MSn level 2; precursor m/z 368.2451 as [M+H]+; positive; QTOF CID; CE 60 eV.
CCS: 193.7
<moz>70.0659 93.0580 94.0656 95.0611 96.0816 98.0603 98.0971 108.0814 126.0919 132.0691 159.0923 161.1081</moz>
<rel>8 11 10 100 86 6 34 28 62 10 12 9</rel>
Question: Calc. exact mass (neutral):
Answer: 367.2372
Question: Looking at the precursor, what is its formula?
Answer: C21H30N5O+
Question: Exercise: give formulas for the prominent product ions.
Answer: 126.0919 C7H12NO+, 96.0816 C6H10N+, 95.0611 C5H7N2+
Question: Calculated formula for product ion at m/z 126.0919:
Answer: C7H12NO+
Question: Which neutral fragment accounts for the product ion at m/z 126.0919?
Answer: C14H18N4
Question: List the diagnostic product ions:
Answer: 70.0659 = pyrrolinium (proline/pyrrolidine immonium)
Question: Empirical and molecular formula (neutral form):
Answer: C21H29N5O
Question: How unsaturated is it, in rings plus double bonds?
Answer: 10
Question: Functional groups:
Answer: amide; tertiary amine; aniline nitrogen; benzene ring; piperidine; pyrrolidine; imidazole
Question: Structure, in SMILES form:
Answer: c1ccc(NC(=O)C2CCN(Cc3nccn3C)CC2)c(N2CCCC2)c1
